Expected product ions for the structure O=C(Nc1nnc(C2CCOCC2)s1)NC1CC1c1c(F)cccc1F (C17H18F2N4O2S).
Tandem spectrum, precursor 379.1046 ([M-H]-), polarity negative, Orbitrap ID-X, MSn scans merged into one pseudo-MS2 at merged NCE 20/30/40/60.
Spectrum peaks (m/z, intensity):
strong (>30%): 184.054
medium (5-30%): 41.014 41.998 57.975 72.986 379.103
weak (<5%): 40.006 148.056
